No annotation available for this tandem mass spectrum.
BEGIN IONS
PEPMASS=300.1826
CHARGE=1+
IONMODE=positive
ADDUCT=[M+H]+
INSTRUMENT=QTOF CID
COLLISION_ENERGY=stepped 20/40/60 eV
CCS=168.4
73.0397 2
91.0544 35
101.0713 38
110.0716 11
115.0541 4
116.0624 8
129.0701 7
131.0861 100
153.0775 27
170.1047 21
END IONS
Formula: C16H21N5O
Smiles: N(CCCn1cncn1)C(=O)NC1CCCc2ccccc21
